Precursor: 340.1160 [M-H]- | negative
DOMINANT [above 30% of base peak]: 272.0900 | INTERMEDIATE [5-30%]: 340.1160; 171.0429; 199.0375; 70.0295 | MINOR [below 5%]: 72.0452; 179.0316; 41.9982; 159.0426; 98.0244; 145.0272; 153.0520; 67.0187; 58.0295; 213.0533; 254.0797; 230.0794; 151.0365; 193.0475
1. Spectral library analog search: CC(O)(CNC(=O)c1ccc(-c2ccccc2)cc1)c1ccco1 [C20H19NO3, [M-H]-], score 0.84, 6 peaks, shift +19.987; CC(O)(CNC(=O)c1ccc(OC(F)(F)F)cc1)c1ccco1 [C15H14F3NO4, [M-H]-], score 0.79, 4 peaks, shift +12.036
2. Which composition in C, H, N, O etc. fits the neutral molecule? C17H18F3NO3
3. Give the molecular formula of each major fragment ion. 272.0900 C13H13F3NO2-; 199.0375 C10H6F3O-; 171.0429 C9H6F3-
4. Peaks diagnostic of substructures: 41.9982 = cyanate
5. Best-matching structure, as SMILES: CC(O)(CNC(=O)CCc1ccc(C(F)(F)F)cc1)c1ccco1
6. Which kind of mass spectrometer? Orbitrap ID-X
7. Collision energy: NCE 20/30/60 merged
